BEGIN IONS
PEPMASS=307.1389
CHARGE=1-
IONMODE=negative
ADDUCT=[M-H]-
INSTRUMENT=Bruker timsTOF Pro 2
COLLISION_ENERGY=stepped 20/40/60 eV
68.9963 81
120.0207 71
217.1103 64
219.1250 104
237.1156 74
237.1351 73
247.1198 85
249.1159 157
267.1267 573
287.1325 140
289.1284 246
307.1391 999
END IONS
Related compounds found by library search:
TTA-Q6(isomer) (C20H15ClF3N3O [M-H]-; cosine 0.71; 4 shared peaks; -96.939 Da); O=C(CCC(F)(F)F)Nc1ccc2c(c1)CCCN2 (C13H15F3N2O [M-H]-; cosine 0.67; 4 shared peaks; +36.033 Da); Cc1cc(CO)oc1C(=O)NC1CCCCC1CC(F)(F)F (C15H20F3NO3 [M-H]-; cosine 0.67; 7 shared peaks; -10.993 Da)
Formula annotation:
C12H19F3N4O2
Major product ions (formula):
289.1284 C12H16F3N4O-, 287.1325 C12H17F2N4O2-, 267.1267 C12H16FN4O2-, 249.1159 C12H14FN4O-, 247.1198 C12H15N4O2-, 237.1156 C11H14FN4O-, 219.1250 C11H15N4O-, 68.9963 CF3-
Structure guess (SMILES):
CC(C)(C)C(NC(=O)c1cnn(CCO)c1N)C(F)(F)F
Which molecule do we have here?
5-amino-1-(2-hydroxyethyl)-N-(1,1,1-trifluoro-3,3-dimethylbutan-2-yl)-1H-pyrazole-4-carboxamide
